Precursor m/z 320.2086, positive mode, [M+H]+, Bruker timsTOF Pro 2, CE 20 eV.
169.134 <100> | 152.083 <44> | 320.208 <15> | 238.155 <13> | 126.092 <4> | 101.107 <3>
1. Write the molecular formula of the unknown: C16H25N5O2
2. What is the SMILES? Cc1cnn(CCNC(=O)N2CCCN(C(=O)C3CC3)CC2)c1
